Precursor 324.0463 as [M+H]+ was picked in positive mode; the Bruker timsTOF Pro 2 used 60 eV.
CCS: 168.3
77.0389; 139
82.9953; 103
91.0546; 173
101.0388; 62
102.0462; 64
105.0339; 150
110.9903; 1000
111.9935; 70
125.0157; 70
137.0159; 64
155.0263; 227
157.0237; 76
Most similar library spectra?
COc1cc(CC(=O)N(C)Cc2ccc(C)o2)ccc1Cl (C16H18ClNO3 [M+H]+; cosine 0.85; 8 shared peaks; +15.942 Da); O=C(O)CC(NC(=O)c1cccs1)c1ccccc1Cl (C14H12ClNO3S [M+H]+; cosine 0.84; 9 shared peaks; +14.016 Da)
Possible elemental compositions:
C15H14ClNO3S (+2.3 ppm), C9H19Cl2NO5S (+9.1 ppm), C13H13ClF3NOS (+9.8 ppm); 89 CHNOPSFCl formulas within 10 ppm
Elemental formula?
C15H14ClNO3S
Canonical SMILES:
COC(=O)CC(NC(=O)c1cccs1)c1ccccc1Cl
